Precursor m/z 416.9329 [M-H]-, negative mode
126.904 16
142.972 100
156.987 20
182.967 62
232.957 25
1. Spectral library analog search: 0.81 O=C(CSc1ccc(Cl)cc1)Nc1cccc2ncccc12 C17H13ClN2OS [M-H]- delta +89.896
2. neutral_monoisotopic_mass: 417.9404
3. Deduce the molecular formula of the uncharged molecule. C14H12ClIN2OS
4. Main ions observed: 126.904 I-
5. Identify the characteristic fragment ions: 126.904 = iodide
6. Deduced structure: O=C(CSc1ccc(Cl)cc1)Nc1ncc(I)cc1C
7. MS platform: Orbitrap ID-X
8. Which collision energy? NCE 30%
